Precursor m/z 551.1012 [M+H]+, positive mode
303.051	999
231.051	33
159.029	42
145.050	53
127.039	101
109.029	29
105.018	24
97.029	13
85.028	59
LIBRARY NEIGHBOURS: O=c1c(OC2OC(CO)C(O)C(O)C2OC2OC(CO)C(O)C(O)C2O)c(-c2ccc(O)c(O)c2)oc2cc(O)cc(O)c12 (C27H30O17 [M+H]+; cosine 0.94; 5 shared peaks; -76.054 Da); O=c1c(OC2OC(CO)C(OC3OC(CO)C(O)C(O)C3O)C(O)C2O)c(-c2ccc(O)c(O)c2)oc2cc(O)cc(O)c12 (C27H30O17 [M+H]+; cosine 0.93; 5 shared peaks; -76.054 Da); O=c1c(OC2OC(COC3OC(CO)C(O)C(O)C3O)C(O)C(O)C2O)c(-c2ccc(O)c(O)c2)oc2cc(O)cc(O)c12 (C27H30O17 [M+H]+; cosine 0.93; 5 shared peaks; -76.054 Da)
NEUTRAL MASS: 550.0959
FORMULA: C24H22O15
RDBE: 14
CLASS: Flavonoids / Flavonoid glycosides
NP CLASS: Shikimates and Phenylpropanoids > Flavonoids > Flavonols
GROUPS: carboxylic acid, ester, phenol, alcohol, glycoside, benzene ring
NAME: Quercetin 3-O-malonylglucoside
SMILES: O=C(O)CC(=O)OCC1OC(Oc2c(-c3ccc(O)c(O)c3)oc3cc(O)cc(O)c3c2=O)C(O)C(O)C1O
INSTRUMENT: Orbitrap ID-X
COLLISION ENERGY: NCE 20%
